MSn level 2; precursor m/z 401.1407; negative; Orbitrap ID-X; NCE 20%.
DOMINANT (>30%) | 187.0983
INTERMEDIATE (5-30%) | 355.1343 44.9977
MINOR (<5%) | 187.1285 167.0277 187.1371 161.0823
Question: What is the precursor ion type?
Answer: [M+HCOO]-
Question: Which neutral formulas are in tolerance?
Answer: C12H23F2N4O4P (0.0 ppm), C17H20N6OS (+1.6 ppm), C24H20O3 (+3.5 ppm); 37 CHNOPSFCl formulas within 5 ppm
Question: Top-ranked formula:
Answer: C17H20N6OS
Question: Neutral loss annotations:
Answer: CH2O2 (formic acid from the adduct) to 355.1343
Question: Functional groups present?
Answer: nitrile, urea, pyridine, piperazine, thiazole
Question: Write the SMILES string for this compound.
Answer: Cc1csc(C(C)NC(=O)N2CCN(c3ccc(C#N)cn3)CC2)n1
